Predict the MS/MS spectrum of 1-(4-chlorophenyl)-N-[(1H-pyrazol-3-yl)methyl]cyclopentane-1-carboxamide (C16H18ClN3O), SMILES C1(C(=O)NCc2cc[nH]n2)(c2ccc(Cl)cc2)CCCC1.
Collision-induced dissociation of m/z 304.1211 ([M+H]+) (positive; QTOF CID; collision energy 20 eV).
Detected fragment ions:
dominant [over 30%]: 179.063
intermediate [5 to 30%]: 81.045, 98.072, 304.121
minor [up to 5%]: 125.016, 286.111
CCS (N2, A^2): 174.1
